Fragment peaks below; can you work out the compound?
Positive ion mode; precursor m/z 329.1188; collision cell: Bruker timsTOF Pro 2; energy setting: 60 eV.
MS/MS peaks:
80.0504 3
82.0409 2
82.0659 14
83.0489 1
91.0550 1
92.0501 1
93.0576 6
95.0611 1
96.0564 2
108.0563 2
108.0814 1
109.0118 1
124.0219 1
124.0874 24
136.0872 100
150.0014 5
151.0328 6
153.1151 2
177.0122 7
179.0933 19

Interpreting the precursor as [M+H]+ gives M = 329.1188 - 1.0073, i.e. 328.1115 Da.
Taking C15H16N6OS from the 67 candidates at 10 ppm (+2.7 ppm error, RDBE 11).
The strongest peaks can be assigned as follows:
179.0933 C8H11N4O+, loss of C7H6N2S
177.0122 C8H5N2OS+, loss of C7H12N4
151.0328 C7H7N2S+, loss of C8H10N4O
136.0872 C7H10N3+, loss of C8H7N3OS
124.0874 C6H10N3+, loss of C9H7N3OS
For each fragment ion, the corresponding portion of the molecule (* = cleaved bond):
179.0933 *C(=O)NCc1nnc2n1CCCC2
177.0122 *C(=O)Nc1nc2ccccc2s1
151.0328 *Nc1nc2ccccc2s1
136.0872 *Cc1nnc2n1CCCC2
The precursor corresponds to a C15H16N6OS species with structure O=C(NCc1nnc2n1CCCC2)Nc1nc2ccccc2s1.
Remember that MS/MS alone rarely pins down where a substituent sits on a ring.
